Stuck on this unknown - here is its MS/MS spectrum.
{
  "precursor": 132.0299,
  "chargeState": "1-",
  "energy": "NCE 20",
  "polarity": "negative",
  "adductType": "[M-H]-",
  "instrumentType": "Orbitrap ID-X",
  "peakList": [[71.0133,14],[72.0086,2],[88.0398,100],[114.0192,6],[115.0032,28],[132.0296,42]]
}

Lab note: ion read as [M-H]-, so M = 132.0299 + 1.0073 = 133.0372 Da.
Unique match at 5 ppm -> C4H7NO4 (-2.5 ppm, RDBE = 2)
What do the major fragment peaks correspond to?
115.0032 C4H3O4-, loss of ammonia (H3N)
114.0192 C4H4NO3-, loss of water (H2O)
88.0398 C3H6NO2-, loss of carbon dioxide (CO2)
71.0133 C3H3O2-, loss of CH3NO2
Q: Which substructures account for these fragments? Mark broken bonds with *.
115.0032 *C(CC(=O)O)C(=O)O
NP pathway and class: Amino acids and Peptides > Small peptides
Candidate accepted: NC(CC(=O)O)C(=O)O, C4H7NO4.
